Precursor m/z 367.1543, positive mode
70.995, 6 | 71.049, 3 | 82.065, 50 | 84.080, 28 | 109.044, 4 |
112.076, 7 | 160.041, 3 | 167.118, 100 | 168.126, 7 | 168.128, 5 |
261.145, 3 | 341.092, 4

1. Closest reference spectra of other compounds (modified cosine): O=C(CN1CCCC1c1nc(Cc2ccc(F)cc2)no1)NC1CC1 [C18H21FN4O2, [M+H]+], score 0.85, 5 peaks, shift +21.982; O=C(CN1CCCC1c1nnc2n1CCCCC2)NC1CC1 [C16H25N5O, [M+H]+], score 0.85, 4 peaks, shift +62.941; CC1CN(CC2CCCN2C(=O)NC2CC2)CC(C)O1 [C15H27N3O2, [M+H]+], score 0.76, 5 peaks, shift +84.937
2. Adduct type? [M+Na]+
3. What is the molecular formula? C18H21FN4O2
4. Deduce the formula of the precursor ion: C18H21FN4NaO2+
5. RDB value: 10
6. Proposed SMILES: c1cc(Cc2noc(C3CCCN3CC(=O)NCC=C)n2)ccc1F
7. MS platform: Bruker timsTOF Pro 2
8. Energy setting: 40 eV
9. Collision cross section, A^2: 251.0
